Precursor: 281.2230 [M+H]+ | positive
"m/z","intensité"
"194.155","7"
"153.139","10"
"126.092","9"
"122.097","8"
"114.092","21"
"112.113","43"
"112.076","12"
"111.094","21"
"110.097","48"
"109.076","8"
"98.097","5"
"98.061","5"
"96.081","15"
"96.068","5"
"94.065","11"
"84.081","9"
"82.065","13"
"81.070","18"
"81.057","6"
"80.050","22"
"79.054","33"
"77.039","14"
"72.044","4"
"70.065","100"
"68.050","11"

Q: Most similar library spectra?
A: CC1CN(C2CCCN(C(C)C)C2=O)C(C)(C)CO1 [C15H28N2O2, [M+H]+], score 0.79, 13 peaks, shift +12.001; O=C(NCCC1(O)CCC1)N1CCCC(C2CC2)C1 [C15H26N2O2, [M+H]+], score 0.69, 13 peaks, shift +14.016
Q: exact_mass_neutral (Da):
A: 280.2151
Q: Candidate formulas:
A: C9H28N8S (-0.1 ppm), C16H28N2O2 (+2.3 ppm), C11H29ClN6 (+5.4 ppm); 5 CHNOPSFCl formulas within 10 ppm
Q: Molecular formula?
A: C16H28N2O2
Q: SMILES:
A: CC(C)N1CCCC(N2CCOC3(CCCC3)C2)C1=O
Q: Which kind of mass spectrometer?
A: Bruker timsTOF Pro 2
Q: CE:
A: 60 eV
Q: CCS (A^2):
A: 167.9
